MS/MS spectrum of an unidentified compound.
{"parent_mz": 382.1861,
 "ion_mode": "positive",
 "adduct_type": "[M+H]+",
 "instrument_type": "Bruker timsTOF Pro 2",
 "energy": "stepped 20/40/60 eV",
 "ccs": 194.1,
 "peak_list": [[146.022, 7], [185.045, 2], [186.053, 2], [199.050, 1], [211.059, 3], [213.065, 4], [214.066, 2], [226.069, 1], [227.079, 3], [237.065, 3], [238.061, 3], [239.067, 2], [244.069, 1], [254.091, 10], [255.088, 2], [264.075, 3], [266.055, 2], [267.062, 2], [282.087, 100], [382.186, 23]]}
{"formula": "C18H22F3N5O", "smiles": "CC(C)c1c(C(=O)N2CCC(CN)C2)cnn1-c1ccc(C(F)(F)F)cn1"}
